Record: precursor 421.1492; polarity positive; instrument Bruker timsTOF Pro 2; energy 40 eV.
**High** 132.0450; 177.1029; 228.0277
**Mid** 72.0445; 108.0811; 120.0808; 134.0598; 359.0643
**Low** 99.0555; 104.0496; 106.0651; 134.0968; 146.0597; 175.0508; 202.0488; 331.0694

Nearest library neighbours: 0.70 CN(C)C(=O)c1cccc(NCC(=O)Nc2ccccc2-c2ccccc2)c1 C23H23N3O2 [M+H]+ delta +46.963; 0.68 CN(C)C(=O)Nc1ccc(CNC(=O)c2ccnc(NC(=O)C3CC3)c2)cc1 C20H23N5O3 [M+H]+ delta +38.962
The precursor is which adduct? [M+H]+
Monoisotopic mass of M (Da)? 420.1409
Which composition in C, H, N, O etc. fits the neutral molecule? C20H19F3N4O3
Which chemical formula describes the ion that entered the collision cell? C20H20F3N4O3+
Functional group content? amide, urea, benzene ring, indole, trifluoromethyl
Structural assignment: CN(C)C(=O)Nc1cccc(CNC(=O)c2cc3c(OC(F)(F)F)cccc3[nH]2)c1
Name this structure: N-({3-[(dimethylcarbamoyl)amino]phenyl}methyl)-4-(trifluoromethoxy)-1H-indole-2-carboxamide
